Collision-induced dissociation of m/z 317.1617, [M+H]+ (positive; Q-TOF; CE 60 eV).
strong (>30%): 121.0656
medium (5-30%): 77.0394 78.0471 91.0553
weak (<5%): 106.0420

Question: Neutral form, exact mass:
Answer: 316.1535
Question: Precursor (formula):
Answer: C16H21N4O3+
Question: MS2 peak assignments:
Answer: 121.0656 C8H9O+, 91.0553 C7H7+, 78.0471 C6H6+, 77.0394 C6H5+
Question: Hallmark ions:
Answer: 121.0656 = methoxybenzyl, 91.0553 = benzyl/tropylium, 77.0394 = phenyl
Question: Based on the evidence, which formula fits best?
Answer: C16H20N4O3
Question: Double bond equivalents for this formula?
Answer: 9
Question: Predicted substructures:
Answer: lactam; methoxy; aniline nitrogen; benzene ring
Question: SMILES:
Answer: COc1ccc(CN2CCCN(c3nnc(C)o3)CC2=O)cc1
